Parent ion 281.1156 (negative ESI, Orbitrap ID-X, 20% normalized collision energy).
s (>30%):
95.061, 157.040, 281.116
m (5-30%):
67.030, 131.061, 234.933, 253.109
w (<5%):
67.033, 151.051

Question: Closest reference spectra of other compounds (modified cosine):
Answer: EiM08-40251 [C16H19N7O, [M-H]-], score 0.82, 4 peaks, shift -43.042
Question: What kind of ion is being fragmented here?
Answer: [M-H]-
Question: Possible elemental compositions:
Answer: C14H14N6O (-0.1 ppm), C11H23FN2OS2 (-2.5 ppm), C19H16F2 (+3.1 ppm); 14 CHNOPSFCl formulas within 5 ppm
Question: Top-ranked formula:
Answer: C14H14N6O
Question: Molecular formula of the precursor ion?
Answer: C14H13N6O-
Question: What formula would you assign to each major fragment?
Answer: 95.061 C5H7N2-, 67.030 C3H3N2-
Question: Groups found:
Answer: amide, benzene ring, pyrazole
Question: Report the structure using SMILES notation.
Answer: CCn1cc(C(=O)Nc2ccc(-n3ccnn3)cc2)cn1
Question: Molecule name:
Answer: 1-ethyl-N-[4-(1H-1,2,3-triazol-1-yl)phenyl]-1H-pyrazole-4-carboxamide
